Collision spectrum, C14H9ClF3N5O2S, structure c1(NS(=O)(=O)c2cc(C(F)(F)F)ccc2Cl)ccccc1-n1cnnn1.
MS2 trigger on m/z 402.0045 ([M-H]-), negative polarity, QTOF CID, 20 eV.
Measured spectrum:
242.9502 | 100 = C7H3ClF3O2S-; 402.0049 | 92 = C14H8ClF3N5O2S-; 178.9882 | 86 = C7H3ClF3-; 338.0220 | 54; 274.0608 | 39; 310.0366 | 8
CCS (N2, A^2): 175.1
